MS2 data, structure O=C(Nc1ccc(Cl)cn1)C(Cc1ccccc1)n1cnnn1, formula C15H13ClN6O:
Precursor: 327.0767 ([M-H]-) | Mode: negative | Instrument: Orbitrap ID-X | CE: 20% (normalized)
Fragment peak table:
**faint (up to 5%)** 299.0697	41.0140
**moderate (5 to 30%)** 327.0760	257.0479	208.0150
**intense (over 30%)** 69.0201
